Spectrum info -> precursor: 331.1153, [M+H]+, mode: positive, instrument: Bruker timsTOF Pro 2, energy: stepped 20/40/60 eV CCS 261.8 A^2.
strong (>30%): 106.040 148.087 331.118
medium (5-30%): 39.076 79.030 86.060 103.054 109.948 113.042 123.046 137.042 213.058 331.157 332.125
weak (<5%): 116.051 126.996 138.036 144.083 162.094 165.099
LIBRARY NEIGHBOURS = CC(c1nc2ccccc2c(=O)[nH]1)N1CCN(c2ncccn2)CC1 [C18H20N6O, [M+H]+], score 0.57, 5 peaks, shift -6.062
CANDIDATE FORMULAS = C14H19F5OS (+1.0 ppm), C9H17F3N6O2S (-1.7 ppm), C14H22N2O3S2 (+2.5 ppm), C8H23N6O2PS2 (+5.7 ppm), C11H24Cl2N4OS (+9.8 ppm); 72 CHNOPSFCl formulas within 10 ppm
FORMULA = C14H22N2O3S2
RDBE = 5
GROUPS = amide; sulfonamide; thiophene
SMILES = CNS(=O)(=O)CC(=O)N(Cc1cc2c(s1)CCC2)C(C)C
